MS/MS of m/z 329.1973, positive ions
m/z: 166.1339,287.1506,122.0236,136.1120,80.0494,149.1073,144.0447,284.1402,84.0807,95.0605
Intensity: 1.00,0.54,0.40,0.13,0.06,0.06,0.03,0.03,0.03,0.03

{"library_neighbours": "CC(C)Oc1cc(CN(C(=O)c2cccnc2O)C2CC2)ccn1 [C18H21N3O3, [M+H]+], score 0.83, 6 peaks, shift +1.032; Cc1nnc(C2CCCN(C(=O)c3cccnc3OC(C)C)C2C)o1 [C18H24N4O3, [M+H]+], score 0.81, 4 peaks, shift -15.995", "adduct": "[M+H]+", "formula": "C18H24N4O2", "fragments": "287.1506 C15H19N4O2+, 166.1339 C9H16N3+, 122.0236 C6H4NO2+", "diagnostic_ions": "84.0807 = tetrahydropyridinium (piperidine type)", "smiles": "CC(C)Oc1ccc(C(=O)N2CCCC(c3cnn(C)c3)C2)cn1", "instrument": "Orbitrap ID-X", "collision_energy": "NCE 30"}
